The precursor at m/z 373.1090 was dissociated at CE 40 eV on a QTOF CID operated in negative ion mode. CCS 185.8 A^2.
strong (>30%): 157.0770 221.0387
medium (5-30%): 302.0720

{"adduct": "[M-H]-", "formula": "C16H18N6O3S", "rdbe": "11", "smiles": "NC(=O)CCn1ccc(NS(=O)(=O)c2cnn(Cc3ccccc3)c2)n1"}
